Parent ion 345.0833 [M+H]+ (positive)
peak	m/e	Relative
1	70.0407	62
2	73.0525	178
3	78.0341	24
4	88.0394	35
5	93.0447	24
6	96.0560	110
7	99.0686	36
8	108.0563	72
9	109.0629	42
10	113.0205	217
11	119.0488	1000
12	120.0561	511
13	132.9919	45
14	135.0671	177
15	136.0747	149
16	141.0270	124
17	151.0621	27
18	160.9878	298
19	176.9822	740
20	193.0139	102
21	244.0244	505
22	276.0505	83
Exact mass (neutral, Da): 344.0755. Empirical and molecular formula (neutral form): C13H14F2N4O3S. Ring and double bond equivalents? 8. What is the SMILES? COC1CC(c2ncn[nH]2)N(S(=O)(=O)c2cccc(F)c2F)C1. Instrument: Bruker timsTOF Pro 2. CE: 40 eV. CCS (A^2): 169.4.
